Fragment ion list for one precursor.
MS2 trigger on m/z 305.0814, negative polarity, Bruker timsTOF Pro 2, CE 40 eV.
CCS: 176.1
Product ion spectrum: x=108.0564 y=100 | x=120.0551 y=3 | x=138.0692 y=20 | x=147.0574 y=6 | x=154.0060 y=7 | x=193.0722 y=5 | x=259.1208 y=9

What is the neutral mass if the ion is [M-H]-? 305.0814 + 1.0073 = 306.0887 Da.
68 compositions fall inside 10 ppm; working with C14H15ClN4O2 (+1.1 ppm; RDBE 9).
Subformula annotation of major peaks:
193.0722 C8H9N4O2-, loss of C6H5Cl
154.0060 C7H5ClNO-, loss of C7H9N3O
120.0551 C6H6N3-, loss of C8H8ClNO2
108.0564 C5H6N3-, loss of C9H8ClNO2
Identified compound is 2-chloro-N-{[(2S,3S)-2-(1H-1,2,4-triazol-5-yl)oxolan-3-yl]methyl}benzamide; C14H15ClN4O2; c1(C(=O)NCC2CCOC2c2ncn[nH]2)ccccc1Cl
